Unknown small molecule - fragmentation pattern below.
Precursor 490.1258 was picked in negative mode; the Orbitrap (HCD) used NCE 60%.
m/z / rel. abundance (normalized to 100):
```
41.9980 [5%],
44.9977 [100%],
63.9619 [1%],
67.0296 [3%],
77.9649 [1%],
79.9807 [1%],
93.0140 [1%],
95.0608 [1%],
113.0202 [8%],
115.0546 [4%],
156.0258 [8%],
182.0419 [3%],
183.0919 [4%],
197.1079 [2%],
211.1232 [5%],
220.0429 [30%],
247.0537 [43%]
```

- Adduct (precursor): [M+HCOO]-
- Which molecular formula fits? C22H21F2N3O3S
- Deduced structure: CC1=C(c2ccccc2)S(=O)(=O)N=C1N1CCCN(C(=O)c2cc(F)cc(F)c2)CC1
- Identity: (3,5-DIFLUOROPHENYL)[4-(4-METHYL-1,1-DIOXIDO-5-PHENYL-3-ISOTHIAZOLYL)-1,4-DIAZEPAN-1-YL]METHANONE
